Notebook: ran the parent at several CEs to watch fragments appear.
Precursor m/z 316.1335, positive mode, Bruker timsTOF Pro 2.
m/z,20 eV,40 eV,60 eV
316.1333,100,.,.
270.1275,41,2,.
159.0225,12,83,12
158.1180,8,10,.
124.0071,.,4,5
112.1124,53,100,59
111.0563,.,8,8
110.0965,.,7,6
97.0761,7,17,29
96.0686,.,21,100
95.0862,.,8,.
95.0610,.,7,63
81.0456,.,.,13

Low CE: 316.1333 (C13H22N3O4S+) most intense. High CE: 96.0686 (C5H8N2+) most intense.
Adduct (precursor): [M+H]+
Anyone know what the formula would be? C13H21N3O4S
Report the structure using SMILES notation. Cc1n[nH]c(C)c1S(=O)(=O)N1CCCCCCC1C(=O)O
